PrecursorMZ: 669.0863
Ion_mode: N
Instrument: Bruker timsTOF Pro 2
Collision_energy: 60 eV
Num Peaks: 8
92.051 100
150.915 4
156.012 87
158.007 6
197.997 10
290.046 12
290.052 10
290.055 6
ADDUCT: [2M-H]-
FORMULA: C15H13NO6S
FRAGMENTS: 156.012 C6H6NO2S-; 92.051 C6H6N-
SMILES: O=C(O)c1cc(S(=O)(=O)Nc2ccccc2)cc2c1OCCO2
